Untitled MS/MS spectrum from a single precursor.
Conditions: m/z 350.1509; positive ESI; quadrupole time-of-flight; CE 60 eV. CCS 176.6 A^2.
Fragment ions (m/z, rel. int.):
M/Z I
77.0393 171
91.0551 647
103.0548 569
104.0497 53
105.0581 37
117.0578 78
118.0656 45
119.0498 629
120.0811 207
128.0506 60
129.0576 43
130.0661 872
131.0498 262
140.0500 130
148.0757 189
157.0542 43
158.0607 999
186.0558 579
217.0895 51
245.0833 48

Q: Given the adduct [M+H]+, what is the neutral mass? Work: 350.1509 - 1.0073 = 349.1436 Da.
Candidates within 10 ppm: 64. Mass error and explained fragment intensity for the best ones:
C13H19N9OS +0.8 ppm, 100%
C20H19N3O3 +2.8 ppm, 100%
C14H20N7O2P +5.8 ppm, 100%
Tied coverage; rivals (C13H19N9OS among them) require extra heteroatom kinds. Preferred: C20H19N3O3, +2.8 ppm, RDBE 13.
Explained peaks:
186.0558 C11H8NO2+, loss of C9H12N2O
158.0607 C10H8NO+, loss of C10H12N2O2
130.0661 C9H8N+, loss of C11H12N2O3
119.0498 C8H7O+, loss of C12H13N3O2
91.0551 C7H7+, loss of C13H13N3O3; benzyl/tropylium
Here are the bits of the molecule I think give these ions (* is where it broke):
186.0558 *C(=O)c1ccc(-c2ccco2)nc1C
158.0607 *c1ccc(-c2ccco2)nc1C
119.0498 *Cc1cccc(C(*)=O)c1
91.0551 *Cc1cccc(*)c1
Formula C20H19N3O3 - structure N(Cc1cccc(C(=O)NC)c1)C(=O)c1ccc(-c2ccco2)nc1C.
